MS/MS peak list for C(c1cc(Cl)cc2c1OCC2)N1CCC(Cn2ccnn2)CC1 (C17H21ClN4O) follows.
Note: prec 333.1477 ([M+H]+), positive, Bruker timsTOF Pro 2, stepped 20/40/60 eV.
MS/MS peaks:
77.039|12[C6H5+] 98.097|35[C6H12N+] 103.055|27[C8H7+] 131.050|2[C9H7O+] 132.058|6 139.032|39[C8H8Cl+] 167.027|100[C9H8ClO+] 264.115|6[C15H19ClNO+] 333.148|42[C17H22ClN4O+]
